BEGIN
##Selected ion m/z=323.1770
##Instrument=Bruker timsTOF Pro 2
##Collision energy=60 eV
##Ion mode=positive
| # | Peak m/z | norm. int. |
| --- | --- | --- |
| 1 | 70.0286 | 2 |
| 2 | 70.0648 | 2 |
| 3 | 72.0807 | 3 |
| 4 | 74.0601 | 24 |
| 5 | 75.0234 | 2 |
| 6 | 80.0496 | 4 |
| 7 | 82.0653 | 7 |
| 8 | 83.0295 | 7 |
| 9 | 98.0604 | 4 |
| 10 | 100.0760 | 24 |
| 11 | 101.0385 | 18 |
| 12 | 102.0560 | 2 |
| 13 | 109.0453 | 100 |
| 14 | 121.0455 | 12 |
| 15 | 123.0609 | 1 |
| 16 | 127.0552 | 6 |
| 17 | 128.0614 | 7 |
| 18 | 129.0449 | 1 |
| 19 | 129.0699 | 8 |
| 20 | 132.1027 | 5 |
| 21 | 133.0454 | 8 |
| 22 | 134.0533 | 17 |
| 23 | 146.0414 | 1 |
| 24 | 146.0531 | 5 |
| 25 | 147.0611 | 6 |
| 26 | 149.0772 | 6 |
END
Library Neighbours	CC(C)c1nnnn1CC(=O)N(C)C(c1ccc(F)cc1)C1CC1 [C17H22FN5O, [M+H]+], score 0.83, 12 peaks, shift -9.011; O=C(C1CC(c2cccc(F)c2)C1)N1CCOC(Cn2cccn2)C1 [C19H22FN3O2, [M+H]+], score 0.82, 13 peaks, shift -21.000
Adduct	[M+H]+
Candidate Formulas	C10H23FN8OS (-0.7 ppm), C17H23FN2O3 (+1.4 ppm), C15H25F3N2S (+2.1 ppm), C13H22N8S (+2.8 ppm), C14H27FN2O3S (-9.1 ppm); 28 CHNOPSFCl formulas within 10 ppm
Formula	C17H23FN2O3
Fragments	134.0533 C9H7F+; 109.0453 C7H6F+; 101.0385 C8H5+; 100.0760 C5H10NO+; 74.0601 C3H8NO+
Groups	methoxy; urea; benzene ring; morpholine; aryl fluoride
Smiles	COCC1CN(C(=O)NCC2(c3ccccc3F)CC2)CCO1
Name	N-{[1-(2-fluorophenyl)cyclopropyl]methyl}-2-(methoxymethyl)morpholine-4-carboxamide
